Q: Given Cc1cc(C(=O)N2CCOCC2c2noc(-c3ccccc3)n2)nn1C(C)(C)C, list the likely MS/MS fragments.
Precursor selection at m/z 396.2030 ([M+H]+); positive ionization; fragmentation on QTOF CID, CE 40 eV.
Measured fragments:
86.060;7% 105.034;6% 109.040;100% 194.093;24%
